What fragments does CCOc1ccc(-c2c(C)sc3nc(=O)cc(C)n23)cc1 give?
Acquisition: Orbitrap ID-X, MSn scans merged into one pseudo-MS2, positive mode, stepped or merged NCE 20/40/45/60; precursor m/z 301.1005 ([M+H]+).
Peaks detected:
high: 301.100 [C16H17N2O2S+] | mid: 132.057 160.088 165.037 190.032 | low: 67.018 131.049 207.059
